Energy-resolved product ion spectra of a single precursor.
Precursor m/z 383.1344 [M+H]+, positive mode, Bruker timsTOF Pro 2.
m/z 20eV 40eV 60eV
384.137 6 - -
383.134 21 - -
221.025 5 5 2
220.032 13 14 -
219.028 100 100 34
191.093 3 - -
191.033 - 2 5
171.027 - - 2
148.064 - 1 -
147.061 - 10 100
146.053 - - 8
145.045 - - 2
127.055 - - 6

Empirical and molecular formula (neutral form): C20H19FN4OS. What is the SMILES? Cc1cc(C(=O)N2CCN(c3ncccn3)CC2)sc1-c1ccc(F)cc1.
